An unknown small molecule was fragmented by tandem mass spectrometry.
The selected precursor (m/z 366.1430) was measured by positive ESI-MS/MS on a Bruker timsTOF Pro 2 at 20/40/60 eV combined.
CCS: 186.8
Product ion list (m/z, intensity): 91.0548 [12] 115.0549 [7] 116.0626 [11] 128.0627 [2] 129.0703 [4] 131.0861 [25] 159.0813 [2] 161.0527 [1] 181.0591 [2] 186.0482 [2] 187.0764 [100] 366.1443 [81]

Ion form [M+H]+; neutral M computed as 366.1430 - 1.0073 = 365.1357.
Elemental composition C18H18F3N3O2 (+1.7 ppm, RDBE 10), picked from 88 formulas within 10 ppm.
The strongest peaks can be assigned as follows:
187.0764 C12H11O2+, loss of C6H8F3N3
129.0703 C10H9+, loss of C8H10F3N3O2
Product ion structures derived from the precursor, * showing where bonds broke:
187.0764 *C(=O)c1oc2c(C)ccc(C)c2c1C
The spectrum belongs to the C18H18F3N3O2 compound n1c(C(F)(F)F)c(C)c(NC(=O)c2oc3c(C)ccc(C)c3c2C)n1C.
